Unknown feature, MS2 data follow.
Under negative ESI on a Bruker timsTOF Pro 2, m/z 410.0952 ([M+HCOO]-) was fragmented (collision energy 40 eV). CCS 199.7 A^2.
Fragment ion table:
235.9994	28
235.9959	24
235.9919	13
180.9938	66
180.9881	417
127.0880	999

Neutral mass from [M+HCOO]-: 410.0952 - 44.9982 = 365.0970 Da.
Formula: C17H20ClN3O2S, +1.4 ppm, RDBE 9 (one of 117 candidates at 10 ppm).
Peak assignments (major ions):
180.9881 C9H6ClS-, loss of C9H15N3O4
127.0880 C6H11N2O-, loss of C12H10ClNO3S
Explained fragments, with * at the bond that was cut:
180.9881 *c1sc2ccc(Cl)cc2c1C
127.0880 *N1CCC(CC(N)=O)C1
Result: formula C17H20ClN3O2S, SMILES Cc1c(CNC(=O)N2CCC(CC(N)=O)C2)sc2ccc(Cl)cc12
